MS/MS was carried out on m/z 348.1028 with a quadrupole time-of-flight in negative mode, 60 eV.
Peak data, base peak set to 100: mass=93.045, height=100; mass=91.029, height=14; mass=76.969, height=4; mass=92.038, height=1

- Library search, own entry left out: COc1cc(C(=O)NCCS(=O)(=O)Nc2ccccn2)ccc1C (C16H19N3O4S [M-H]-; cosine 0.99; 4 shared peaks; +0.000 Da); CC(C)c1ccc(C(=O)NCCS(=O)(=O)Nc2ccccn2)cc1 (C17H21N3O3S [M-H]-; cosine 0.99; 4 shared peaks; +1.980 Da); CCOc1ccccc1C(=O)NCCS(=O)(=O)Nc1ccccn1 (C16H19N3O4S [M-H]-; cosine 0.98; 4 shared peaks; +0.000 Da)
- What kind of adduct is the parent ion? [M-H]-
- What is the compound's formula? C16H19N3O4S
- Precursor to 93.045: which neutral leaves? C11H13NO4S
- Substructure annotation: amide; sulfonamide; benzene ring; pyridine
- What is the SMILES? CCOc1ccc(C(=O)NCCS(=O)(=O)Nc2ccccn2)cc1
